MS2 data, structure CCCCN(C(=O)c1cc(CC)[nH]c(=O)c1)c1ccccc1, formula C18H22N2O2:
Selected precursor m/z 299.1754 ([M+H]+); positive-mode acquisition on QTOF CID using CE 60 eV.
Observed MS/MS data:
strong (>30%): 77.0388 [C6H5+] 105.0580 [C7H7N+] 123.0686 [C7H9NO+]
medium (5-30%): 79.0543 [C6H7+] 80.0496 [C5H6N+] 92.0503 [C6H6N+] 94.0660 [C6H8N+] 104.0502 [C7H6N+] 106.0654 [C7H8N+] 108.0451 [C6H6NO+] 118.0661 [C8H8N+] 122.0610 [C7H8NO+] 180.0815
weak (<5%): 182.0851 [C12H10N2+]
